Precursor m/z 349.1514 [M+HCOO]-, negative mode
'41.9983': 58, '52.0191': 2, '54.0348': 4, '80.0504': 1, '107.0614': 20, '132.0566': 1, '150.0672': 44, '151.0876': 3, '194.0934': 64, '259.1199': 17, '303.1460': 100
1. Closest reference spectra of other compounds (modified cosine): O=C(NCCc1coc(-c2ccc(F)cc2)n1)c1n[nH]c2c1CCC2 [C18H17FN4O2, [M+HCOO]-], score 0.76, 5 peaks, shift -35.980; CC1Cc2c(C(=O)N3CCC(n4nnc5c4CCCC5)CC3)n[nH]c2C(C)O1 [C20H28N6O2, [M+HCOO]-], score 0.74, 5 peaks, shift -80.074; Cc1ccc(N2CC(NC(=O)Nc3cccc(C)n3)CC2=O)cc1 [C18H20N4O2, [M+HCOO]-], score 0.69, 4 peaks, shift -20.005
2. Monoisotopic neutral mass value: 304.1535
3. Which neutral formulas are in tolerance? C13H22F2N4S (-0.4 ppm), C12H24ClF3N2O (+0.9 ppm), C15H20N4O3 (-1.1 ppm), C10H20F4N4O2 (+3.2 ppm), C15H23ClF2N2 (+4.6 ppm); 13 CHNOPSFCl formulas within 5 ppm
4. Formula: C15H20N4O3
5. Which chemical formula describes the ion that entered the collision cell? C16H21N4O5-
6. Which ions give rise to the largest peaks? 303.1460 C15H19N4O3-; 259.1199 C13H15N4O2-; 194.0934 C9H12N3O2-; 150.0672 C7H8N3O-; 107.0614 C6H7N2-; 54.0348 C3H4N-; 41.9983 CNO-
7. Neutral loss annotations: CH2O2 (formic acid from the adduct) to 303.1460
8. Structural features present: amide, pyrazole
9. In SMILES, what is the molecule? Cc1noc(C)c1CNC(=O)c1n[nH]c2c1CC(C)OC2C
10. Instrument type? Orbitrap ID-X, MSn scans merged into one pseudo-MS2
11. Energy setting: NCE 15/20/40/60 merged
